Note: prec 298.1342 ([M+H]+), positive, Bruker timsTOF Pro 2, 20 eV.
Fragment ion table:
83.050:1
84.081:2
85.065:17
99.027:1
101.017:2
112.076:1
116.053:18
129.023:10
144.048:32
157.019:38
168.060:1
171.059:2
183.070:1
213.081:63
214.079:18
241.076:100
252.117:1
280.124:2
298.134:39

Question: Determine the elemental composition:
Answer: C12H19N5O2S
Question: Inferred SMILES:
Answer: CC(Sc1nnnn1C1CCOCC1)C(=O)NC1CC1
Question: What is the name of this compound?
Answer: N-cyclopropyl-2-{[1-(oxan-4-yl)-1H-1,2,3,4-tetrazol-5-yl]sulfanyl}propanamide
